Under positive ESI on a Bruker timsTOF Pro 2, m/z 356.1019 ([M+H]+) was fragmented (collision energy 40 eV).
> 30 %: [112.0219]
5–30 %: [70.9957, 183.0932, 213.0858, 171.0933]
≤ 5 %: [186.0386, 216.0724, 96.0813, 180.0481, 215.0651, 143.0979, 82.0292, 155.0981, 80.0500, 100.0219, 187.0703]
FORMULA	C14H18FN5OS2
SMILES	c1(C(=O)N(C)CC2CC(F)CN2Cc2csc(C)n2)cnns1
